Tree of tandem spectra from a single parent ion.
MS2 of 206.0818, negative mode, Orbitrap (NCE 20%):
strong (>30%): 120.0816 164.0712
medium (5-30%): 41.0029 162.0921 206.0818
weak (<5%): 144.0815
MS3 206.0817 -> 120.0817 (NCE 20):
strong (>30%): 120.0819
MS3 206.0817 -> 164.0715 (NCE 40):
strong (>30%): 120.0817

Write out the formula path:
C11H12NO3- -(C3H2O3)-> C8H10N-
C11H12NO3- -(C2H2O)-> C9H10NO2-
- PRECURSOR_TYPE: [M-H]-
- Provide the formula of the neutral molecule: C11H13NO3
- SMILES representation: CC(=O)Nc1c(C)cc(C)cc1C(=O)O
